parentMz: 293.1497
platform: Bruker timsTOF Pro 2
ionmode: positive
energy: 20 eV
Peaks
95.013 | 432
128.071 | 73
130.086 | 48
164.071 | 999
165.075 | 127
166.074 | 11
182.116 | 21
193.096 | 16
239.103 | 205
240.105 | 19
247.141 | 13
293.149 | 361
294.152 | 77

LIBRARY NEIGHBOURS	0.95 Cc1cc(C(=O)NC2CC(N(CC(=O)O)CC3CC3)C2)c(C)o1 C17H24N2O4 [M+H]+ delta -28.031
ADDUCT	[M+H]+
FORMULA	C15H20N2O4
SMILES	O=C(O)CN(CC1CC1)C1CC(NC(=O)c2ccoc2)C1
NAME	2-[(cyclopropylmethyl)[3-(furan-3-amido)cyclobutyl]amino]acetic acid
